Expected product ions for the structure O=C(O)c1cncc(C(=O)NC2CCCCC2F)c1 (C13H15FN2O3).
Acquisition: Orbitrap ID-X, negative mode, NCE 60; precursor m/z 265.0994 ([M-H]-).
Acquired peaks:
{41.9981, 100}(CNO-) {66.0344, 7}(C4H4N-) {103.0299, 13}(C6H3N2-) {118.0660, 9} {121.0405, 25}(C6H5N2O-) {173.0719, 7}(C10H9N2O-) {201.1035, 72}(C12H13N2O-) {221.1099, 13}(C12H14FN2O-)
